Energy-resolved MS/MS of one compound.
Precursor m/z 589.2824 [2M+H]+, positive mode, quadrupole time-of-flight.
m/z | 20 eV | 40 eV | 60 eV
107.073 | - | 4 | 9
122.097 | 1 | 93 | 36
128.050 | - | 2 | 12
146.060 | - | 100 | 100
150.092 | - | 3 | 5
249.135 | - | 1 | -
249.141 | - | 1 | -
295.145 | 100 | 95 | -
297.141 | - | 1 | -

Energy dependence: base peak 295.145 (C18H19N2O2+) at low CE -> 146.060 (C9H8NO+) at high CE.
{"fragments": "295.145 C18H19N2O2+, 146.060 C9H8NO+, 128.050 C9H6N+, 122.097 C8H12N+", "formula": "C18H18N2O2", "smiles": "Cc1ccc(N(C)C(=O)C2CC(=O)Nc3ccccc32)cc1"}
